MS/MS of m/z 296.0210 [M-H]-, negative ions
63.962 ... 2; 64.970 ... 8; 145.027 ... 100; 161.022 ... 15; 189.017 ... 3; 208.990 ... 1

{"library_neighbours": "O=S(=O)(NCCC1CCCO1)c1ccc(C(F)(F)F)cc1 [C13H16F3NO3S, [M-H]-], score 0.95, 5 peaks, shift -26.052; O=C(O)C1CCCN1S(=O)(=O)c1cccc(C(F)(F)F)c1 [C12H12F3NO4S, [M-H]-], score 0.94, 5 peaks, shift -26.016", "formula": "C10H10F3NO4S", "rdbe": "5", "groups": "carboxylic acid, sulfonamide, benzene ring, trifluoromethyl", "smiles": "CN(CC(=O)O)S(=O)(=O)c1ccc(C(F)(F)F)cc1", "instrument": "Orbitrap ID-X", "collision_energy": "NCE 60"}
